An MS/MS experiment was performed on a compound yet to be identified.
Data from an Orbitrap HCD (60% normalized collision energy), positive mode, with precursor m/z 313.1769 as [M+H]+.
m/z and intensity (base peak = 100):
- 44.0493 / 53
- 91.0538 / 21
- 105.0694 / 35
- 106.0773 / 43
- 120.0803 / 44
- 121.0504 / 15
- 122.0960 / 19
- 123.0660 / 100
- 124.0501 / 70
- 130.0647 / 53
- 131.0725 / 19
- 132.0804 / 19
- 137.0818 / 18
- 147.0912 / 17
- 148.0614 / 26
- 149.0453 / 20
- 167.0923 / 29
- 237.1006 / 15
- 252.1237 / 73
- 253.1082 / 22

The [M+H]+ assignment implies a neutral mass of 313.1769 - 1.0073 = 312.1696 Da.
Tolerance 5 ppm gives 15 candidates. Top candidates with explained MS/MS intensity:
C16H28N2S2 +0.7 ppm, 41%
C16H20N6O -0.8 ppm, 100%
C8H22ClFN10 -1.7 ppm, 39%
C13H21FN6O2 -4.4 ppm, 88%
Evidence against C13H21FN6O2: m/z 252.1237 is matched only by C14H14N5+ from C16H20N6O.
Note: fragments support C16H20N6O best. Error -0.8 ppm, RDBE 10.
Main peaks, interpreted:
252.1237 C14H14N5+, loss of C2H7NO
148.0614 C6H6N5+, loss of C10H15NO
122.0960 C8H12N+, loss of C8H9N5O
120.0803 C8H10N+, loss of C8H11N5O
106.0773 C8H10+, loss of C8H11N6O
105.0694 C8H9+, loss of C8H12N6O
91.0538 C7H7+, loss of C9H14N6O
44.0493 C2H6N+, loss of C14H15N5O
Suggested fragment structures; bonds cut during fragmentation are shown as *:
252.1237 *c1nc(Nc2cc(C)cc(C)c2)nc2c1cnn2C
122.0960 *Nc1cc(C)cc(C)c1
120.0803 *Nc1cc(C)cc(C)c1
106.0773 *c1cc(C)cc(C)c1
ID: Cc1cc(C)cc(Nc2nc(NCCO)c3cnn(C)c3n2)c1  FORMULA: C16H20N6O
